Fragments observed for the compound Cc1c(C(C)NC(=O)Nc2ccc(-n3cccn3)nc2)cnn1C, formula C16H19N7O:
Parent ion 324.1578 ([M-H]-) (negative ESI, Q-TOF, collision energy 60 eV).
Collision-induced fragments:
<peaks>
158.060 (100.0)
159.067 (55.4) (C8H7N4-)
107.050 (37.5)
118.041 (17.3) (C6H4N3-)
118.045 (4.9)
131.050 (4.4)
91.031 (3.0) (C5H3N2-)
</peaks>
